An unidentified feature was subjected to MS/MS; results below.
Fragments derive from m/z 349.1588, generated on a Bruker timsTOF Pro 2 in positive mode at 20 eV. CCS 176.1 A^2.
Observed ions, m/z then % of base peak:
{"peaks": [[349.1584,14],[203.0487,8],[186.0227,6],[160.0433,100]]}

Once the [M+H-CH3OH]+ adduct is accounted for, M = 349.1588 + 31.0189 = 380.1777 Da.
Taking C19H28N2O4S from the 79 candidates at 10 ppm (+2.0 ppm error, RDBE 7).
Assigned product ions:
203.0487 C7H11N2O3S+, loss of C11H14
186.0227 C7H8NO3S+, loss of C11H17N
160.0433 C6H10NO2S+, loss of C12H15NO
Interpreted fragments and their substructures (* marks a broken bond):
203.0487 *NC(=O)N1CC2C(*)CS(=O)(=O)C2C1
186.0227 *C(=O)N1CC2C(*)CS(=O)(=O)C2C1
160.0433 *C1CS(=O)(=O)C2CN(*)CC12
Hence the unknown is C1C2C(CN1C(=O)NC(CC)CCc1ccccc1)C(OC)CS2(=O)=O, corresponding to C19H28N2O4S.
